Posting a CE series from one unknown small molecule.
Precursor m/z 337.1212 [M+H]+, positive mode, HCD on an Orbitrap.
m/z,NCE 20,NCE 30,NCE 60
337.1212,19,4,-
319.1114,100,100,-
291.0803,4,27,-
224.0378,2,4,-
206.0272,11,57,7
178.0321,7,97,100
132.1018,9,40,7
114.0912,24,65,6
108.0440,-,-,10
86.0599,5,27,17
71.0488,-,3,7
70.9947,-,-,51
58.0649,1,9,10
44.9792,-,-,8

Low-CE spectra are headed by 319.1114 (C16H19N2O3S+); high-CE spectra are headed by 178.0321 (C9H8NOS+).
1. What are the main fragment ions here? 319.1114 C16H19N2O3S+, 291.0803 C14H15N2O3S+, 206.0272 C10H8NO2S+, 178.0321 C9H8NOS+, 132.1018 C6H14NO2+, 114.0912 C6H12NO+, 108.0440 C6H6NO+, 86.0599 C4H8NO+
2. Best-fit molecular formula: C16H20N2O4S
3. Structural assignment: Cc1ccc(-c2nc(CC(=O)N3CCOCC3CCO)cs2)o1
